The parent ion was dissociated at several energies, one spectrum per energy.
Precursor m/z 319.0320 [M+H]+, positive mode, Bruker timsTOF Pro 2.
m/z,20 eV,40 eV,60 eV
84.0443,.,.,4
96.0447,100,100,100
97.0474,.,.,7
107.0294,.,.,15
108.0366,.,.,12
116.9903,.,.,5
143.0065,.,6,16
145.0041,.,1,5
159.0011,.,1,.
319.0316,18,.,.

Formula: C12H12ClFN2O3S
Structure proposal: Cc1cnc(CNS(=O)(=O)c2cc(C)c(F)cc2Cl)o1
